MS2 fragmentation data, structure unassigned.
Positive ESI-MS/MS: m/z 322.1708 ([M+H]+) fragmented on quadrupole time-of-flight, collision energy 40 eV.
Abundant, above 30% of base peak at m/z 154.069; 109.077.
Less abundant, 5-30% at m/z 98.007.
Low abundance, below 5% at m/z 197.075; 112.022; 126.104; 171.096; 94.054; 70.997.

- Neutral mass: 321.1623
- Fragment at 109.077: C6H9N2+
- So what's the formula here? C15H23N5OS
- Functional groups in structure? urea; pyrazole; thiazole
- Annotation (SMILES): CCc1cc(CNC(=O)NCc2csc(C(C)(C)C)n2)[nH]n1
